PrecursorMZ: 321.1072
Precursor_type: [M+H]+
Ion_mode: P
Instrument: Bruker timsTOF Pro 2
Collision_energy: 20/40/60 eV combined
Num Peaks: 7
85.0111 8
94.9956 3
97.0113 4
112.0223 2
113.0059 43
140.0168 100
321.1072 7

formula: C16H17FN2O2S
name: 5-{[2-(3-fluorophenyl)morpholin-4-yl]methyl}thiophene-3-carboxamide
smiles: NC(=O)c1csc(CN2CCOC(c3cccc(F)c3)C2)c1
